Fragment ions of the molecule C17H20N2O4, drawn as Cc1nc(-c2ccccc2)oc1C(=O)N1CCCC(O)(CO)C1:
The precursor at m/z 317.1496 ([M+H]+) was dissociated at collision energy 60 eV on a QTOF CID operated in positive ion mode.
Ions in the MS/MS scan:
> 77.039	0.33
> 89.040	0.04
> 96.081	0.06
> 103.055	0.04
> 104.050	0.66
> 105.034	0.42
> 130.066	1.00
> 160.077	0.09
